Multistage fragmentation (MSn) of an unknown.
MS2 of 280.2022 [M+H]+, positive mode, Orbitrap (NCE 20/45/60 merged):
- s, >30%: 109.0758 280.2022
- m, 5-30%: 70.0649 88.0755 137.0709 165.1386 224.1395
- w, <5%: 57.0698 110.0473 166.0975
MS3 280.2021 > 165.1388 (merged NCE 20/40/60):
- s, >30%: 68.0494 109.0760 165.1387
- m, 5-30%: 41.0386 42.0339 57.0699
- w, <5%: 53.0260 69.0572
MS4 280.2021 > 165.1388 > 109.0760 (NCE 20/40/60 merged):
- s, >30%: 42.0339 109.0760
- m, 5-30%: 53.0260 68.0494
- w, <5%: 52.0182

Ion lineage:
C15H26N3O2+ -(C5H9NO2)-> C10H17N2+ -(C4H8)-> C6H9N2+
FORMULA: C15H25N3O2
SMILES: n1(CC(C)C)nc(C)c(CC(=O)N2CC(C)(O)C2)c1C
